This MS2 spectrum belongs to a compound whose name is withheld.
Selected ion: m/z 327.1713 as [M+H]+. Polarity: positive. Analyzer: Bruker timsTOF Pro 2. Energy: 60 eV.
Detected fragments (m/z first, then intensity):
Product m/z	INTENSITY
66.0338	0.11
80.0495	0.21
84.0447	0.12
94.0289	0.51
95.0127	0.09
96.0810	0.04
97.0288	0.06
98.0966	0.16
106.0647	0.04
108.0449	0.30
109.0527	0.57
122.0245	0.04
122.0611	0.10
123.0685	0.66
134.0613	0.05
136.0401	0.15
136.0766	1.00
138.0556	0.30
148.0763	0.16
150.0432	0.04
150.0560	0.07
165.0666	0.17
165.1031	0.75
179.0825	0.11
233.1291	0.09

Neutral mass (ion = [M+H]+): 327.1713 - 1.0073 = 326.1640 Da.
There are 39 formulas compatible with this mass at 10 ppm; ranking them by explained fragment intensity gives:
C16H23FN2O4 -0.5 ppm, 99%
C19H22N2O3 +3.0 ppm, 99%
C14H23ClN6O +5.6 ppm, 99%
Tie-break: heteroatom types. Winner C19H22N2O3 (+3.0 ppm, RDBE 10); runner-up C16H23FN2O4 needs more element kinds.
Given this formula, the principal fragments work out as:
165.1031 C9H13N2O+, loss of C10H10O2
138.0556 C7H8NO2+, loss of C12H15NO
123.0685 C7H9NO+, loss of C12H14NO2
109.0527 C6H7NO+, loss of C13H16NO2
94.0289 C5H4NO+, loss of C14H19NO2
Confirmed: Cn1cc(C(=O)N2CCC(COc3ccccc3)CC2)ccc1=O (C19H22N2O3).
